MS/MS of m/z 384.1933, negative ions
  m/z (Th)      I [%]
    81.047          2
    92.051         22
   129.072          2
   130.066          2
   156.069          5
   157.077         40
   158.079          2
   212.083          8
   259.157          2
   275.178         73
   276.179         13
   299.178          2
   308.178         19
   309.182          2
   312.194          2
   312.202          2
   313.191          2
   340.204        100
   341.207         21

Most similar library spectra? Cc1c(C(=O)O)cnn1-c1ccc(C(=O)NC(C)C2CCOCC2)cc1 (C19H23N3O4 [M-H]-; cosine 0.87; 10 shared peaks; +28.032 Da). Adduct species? [M-H]-. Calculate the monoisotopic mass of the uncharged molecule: 385.2002. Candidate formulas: C21H27N3O4 (+1.1 ppm), C18H28FN3O5 (-1.9 ppm), C13H31N5O6S (+2.8 ppm), C17H31N5OS2 (+9.3 ppm); 62 CHNOPSFCl formulas within 10 ppm. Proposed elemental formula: C21H27N3O4. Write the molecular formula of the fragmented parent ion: C21H26N3O4-. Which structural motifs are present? carboxylic acid; amide; methoxy; benzene ring; pyrazole. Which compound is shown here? 1-[4-({[1-(2-methoxyethyl)cyclopentyl]methyl}carbamoyl)phenyl]-5-methyl-1H-pyrazole-4-carboxylic acid. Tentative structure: COCCC1(CNC(=O)c2ccc(-n3ncc(C(=O)O)c3C)cc2)CCCC1. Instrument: Bruker timsTOF Pro 2. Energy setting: 40 eV. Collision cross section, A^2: 216.4.
